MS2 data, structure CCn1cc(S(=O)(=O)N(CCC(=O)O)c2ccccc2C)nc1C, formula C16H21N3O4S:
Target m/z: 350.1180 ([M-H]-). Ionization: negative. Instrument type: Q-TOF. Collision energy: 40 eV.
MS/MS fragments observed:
109.077 17
144.000 3
173.039 70
185.095 8
278.097 100
Collision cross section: 178.2
